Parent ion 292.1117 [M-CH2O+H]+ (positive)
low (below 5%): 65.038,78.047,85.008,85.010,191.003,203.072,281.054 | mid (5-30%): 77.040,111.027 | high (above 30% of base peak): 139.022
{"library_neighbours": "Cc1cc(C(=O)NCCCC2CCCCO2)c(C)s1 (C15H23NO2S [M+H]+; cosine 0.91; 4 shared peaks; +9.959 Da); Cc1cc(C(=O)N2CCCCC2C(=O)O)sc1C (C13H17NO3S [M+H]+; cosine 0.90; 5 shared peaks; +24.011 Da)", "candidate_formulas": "C15H19N3O3S (+0.9 ppm), C14H22Cl2FN3 (-7.8 ppm), C9H19ClF3N5O2 (-9.2 ppm); 51 CHNOPSFCl formulas within 10 ppm", "formula": "C15H19N3O3S", "smiles": "COC1CC(c2nc(C)no2)N(C(=O)c2cc(C)sc2C)C1", "instrument": "Bruker timsTOF Pro 2", "collision_energy": "20/40/60 eV combined", "ccs": "165.2"}
